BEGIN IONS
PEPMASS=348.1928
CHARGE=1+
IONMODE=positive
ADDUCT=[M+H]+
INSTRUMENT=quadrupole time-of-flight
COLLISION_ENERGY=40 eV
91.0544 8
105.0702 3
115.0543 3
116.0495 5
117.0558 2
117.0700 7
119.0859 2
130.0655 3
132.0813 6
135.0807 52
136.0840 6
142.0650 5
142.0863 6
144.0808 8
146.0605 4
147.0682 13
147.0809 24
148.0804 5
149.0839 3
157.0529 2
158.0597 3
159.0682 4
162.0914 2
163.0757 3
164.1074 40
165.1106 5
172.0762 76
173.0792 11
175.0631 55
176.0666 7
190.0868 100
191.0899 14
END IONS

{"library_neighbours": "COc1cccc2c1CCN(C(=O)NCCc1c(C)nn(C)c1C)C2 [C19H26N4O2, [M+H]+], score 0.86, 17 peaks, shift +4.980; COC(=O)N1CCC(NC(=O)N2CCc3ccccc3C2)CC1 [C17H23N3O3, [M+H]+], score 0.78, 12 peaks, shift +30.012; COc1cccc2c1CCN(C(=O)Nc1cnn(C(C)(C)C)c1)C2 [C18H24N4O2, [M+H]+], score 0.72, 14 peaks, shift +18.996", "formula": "C18H25N3O4", "rdbe": "8", "smiles": "COC(=O)N1CCC(NC(=O)N2CCc3ccc(OC)cc3C2)CC1"}
